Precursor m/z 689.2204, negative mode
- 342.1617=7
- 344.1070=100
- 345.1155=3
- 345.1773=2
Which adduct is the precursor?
[2M-H]-
Which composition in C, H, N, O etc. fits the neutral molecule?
C17H19N3O3S
Write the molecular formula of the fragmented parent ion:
C34H37N6O6S2-
Which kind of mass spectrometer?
Bruker timsTOF Pro 2
Which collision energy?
40 eV
Collision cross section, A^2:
252.5
